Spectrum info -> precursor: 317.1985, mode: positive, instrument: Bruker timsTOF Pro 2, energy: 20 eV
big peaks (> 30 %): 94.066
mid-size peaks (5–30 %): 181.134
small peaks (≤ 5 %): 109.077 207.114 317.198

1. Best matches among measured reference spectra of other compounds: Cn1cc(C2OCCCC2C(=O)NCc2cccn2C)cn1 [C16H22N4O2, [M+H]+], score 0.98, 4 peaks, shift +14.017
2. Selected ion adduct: [M+H]+
3. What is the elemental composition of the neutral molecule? C17H24N4O2
4. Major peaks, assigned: 207.114 C11H15N2O2+, 181.134 C10H17N2O+, 109.077 C6H9N2+, 94.066 C6H8N+
5. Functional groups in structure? amide, pyrazole
6. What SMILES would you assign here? CCn1cc(C2OCCCC2C(=O)NCc2cccn2C)cn1
